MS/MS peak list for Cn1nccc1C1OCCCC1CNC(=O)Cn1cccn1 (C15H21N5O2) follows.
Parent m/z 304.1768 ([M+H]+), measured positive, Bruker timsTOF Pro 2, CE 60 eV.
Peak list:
m/z  intensity  label
81.0461  100  C4H5N2+
93.0579  12  C6H7N+
94.0659  26  C6H8N+
95.0614  40  C5H7N2+
106.0658  19  C7H8N+
107.0666  13
119.0614  19  C7H7N2+
121.0768  28  C7H9N2+
122.0851  14  C7H10N2+
133.0770  17  C8H9N2+
135.0928  13  C8H11N2+
167.1182  15  C9H15N2O+
CCS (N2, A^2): 163.0
